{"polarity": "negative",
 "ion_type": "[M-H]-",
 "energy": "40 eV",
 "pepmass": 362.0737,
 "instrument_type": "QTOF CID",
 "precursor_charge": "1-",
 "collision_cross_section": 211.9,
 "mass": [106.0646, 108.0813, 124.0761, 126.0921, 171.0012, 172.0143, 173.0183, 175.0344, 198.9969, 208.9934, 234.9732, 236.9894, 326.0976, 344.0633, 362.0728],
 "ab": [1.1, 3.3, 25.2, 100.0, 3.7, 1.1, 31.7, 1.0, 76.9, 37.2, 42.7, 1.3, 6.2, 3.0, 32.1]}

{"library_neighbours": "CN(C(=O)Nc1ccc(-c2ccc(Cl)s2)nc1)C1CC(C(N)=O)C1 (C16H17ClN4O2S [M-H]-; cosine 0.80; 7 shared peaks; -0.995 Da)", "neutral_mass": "363.0808", "formula": "C17H18ClN3O2S", "fragments": "234.9732 C10H4ClN2OS-, 208.9934 C9H6ClN2S-, 198.9969 C10H3N2OS-, 173.0183 C9H5N2S-, 126.0921 C7H12NO-", "smiles": "O=C(Nc1ccc(-c2ccc(Cl)s2)nc1)N1CCC2CCC(O)C21"}
